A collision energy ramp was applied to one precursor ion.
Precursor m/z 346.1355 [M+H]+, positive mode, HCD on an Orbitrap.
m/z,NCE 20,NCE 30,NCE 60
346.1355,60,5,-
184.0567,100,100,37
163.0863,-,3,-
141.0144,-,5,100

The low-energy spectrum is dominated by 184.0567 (C9H8F2NO+), the high-energy spectrum by 141.0144 (C7H3F2O+).
What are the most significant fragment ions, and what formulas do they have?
184.0567 C9H8F2NO+, 141.0144 C7H3F2O+
Molecular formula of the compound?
C18H17F2N3O2
Annotation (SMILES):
Cc1nn(CCNC(=O)c2c(F)cccc2F)c(C)c1-c1ccco1
